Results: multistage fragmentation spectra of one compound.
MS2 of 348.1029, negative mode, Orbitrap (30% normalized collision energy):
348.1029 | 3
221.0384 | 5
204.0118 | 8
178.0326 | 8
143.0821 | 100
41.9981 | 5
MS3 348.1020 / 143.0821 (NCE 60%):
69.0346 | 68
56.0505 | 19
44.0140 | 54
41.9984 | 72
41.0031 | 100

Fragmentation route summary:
C16H18N3O4S-, minus C10H7NO2S gives C6H11N2O2-
Question: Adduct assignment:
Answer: [M-H]-
Question: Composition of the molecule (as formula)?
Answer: C16H19N3O4S
Question: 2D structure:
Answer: Cc1oc(-c2cccs2)nc1CC(=O)N1CCC(O)(C(N)=O)CC1
